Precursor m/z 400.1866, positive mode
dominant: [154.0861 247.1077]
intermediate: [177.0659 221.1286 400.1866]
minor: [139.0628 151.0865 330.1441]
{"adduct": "[M+H]+", "formula": "C21H25N3O5", "rdbe": "11", "smiles": "COc1cccc(NC(=O)Nc2ccc3c(c2)N(C)C(=O)C(C)(C)CO3)c1OC", "instrument": "Orbitrap ID-X", "collision_energy": "NCE 15"}
